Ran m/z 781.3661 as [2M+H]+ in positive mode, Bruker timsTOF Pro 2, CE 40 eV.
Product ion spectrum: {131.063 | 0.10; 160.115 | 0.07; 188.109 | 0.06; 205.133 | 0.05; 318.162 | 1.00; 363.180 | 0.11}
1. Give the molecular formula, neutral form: C21H22N6O2
2. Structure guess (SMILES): NC(=O)C1(c2ccccc2)CCN(C(=O)Cc2ccc(-n3cnnn3)cc2)CC1
